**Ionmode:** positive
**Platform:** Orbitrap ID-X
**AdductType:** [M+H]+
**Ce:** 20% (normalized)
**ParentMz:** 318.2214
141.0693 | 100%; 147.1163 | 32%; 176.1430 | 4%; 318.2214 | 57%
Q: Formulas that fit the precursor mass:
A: C13H25F2N7 (+0.5 ppm), C23H27N (-0.7 ppm), C20H28FNO (-4.3 ppm); 6 CHNOPSFCl formulas within 5 ppm
Q: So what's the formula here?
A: C23H27N
Q: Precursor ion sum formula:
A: C23H28N+
Q: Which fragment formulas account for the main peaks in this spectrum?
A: 176.1430 C12H18N+, 147.1163 C11H15+, 141.0693 C11H9+
Q: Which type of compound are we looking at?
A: Benzenoids / Naphthalenes
Q: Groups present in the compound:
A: tertiary amine; benzene ring
Q: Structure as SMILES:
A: CN(Cc1ccc(C(C)(C)C)cc1)Cc1cccc2ccccc12
Q: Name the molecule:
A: butenafine
